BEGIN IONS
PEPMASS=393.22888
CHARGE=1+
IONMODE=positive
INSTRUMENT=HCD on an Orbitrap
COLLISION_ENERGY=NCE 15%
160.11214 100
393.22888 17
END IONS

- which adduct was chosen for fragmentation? [M+H]+
- Monoisotopic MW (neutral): 392.2212
- Formula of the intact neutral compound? C23H28N4O2
- Propose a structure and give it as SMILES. CCn1c(CN(C)C2CCCN(c3ccccc3)C2)nc2cc(C(=O)O)ccc21
